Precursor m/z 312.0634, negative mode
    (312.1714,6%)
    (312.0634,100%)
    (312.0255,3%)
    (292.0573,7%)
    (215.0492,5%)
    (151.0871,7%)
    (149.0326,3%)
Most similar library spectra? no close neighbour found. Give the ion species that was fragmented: [M-H]-. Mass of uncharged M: 313.0708. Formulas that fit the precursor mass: C10H14F3N3O3S (-0.4 ppm), C9H17Cl2N5O3 (-0.5 ppm), C8H16F4NO5P (+1.5 ppm), C13H16NO6P (-2.7 ppm), C7H12F5N3O5 (+3.1 ppm); 28 CHNOPSFCl formulas within 5 ppm. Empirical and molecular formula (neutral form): C10H14F3N3O3S. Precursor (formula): C10H13F3N3O3S-. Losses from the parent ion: FH (hydrogen fluoride) to 292.0573. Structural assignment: O=S(=O)(NCC(F)(F)F)c1cnn(C2CCOCC2)c1. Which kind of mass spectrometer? Orbitrap ID-X. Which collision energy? NCE 20.
